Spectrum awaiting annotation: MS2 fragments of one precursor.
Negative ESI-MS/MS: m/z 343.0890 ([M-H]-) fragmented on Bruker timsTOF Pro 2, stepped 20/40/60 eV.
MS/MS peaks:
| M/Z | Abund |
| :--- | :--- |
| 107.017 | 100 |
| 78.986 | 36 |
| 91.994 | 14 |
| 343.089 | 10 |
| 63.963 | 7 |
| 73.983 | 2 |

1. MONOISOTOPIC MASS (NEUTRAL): 344.0961
2. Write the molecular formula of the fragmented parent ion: C15H20ClN2O3S-
3. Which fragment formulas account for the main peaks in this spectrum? 107.017 C3H7O2S-, 91.994 C2H4O2S-, 78.986 CH3O2S-
4. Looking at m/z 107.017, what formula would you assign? C3H7O2S-
5. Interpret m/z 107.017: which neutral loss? C12H13ClN2O
6. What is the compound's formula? C15H21ClN2O3S
7. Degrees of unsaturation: 6
8. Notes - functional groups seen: amide; sulfone; aniline nitrogen; benzene ring; piperidine; aryl chloride
9. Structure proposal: CC(C(=O)NC1CCCN(c2ccccc2Cl)C1)S(C)(=O)=O
